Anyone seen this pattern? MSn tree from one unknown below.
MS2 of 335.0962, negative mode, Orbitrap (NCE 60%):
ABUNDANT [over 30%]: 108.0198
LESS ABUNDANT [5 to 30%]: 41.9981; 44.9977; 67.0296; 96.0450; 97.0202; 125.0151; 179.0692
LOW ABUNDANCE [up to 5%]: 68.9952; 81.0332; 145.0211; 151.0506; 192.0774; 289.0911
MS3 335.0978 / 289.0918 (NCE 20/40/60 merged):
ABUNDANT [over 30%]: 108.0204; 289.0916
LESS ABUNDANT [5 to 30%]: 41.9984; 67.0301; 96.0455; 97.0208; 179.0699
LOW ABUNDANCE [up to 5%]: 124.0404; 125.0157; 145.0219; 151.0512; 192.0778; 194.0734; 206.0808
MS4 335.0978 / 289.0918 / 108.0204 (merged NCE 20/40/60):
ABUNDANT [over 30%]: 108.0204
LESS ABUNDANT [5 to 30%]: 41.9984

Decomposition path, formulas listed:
C12H14F3N4O4-, minus CH2O2 gives C11H12F3N4O2-, minus C7H10F3NO gives C4H2N3O-
Question: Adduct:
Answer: [M+HCOO]-
Question: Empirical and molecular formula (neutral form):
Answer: C11H13F3N4O2
Question: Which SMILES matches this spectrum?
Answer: FC(F)(F)Cn1cc(NC(=O)C2CCCC(=O)N2)cn1
